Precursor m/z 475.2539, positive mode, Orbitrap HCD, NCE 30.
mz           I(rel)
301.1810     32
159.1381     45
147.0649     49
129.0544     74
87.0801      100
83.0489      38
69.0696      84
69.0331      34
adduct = [M+H-2H2O]+
formula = C23H42O12
class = Peptidomimetics / Depsipeptides
groups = ester; alcohol
smiles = CCC(C)C(O)C(=O)OC(C(=O)OC(C(=O)OCC(O)C(O)C(O)C(O)CO)C(C)CC)C(C)C
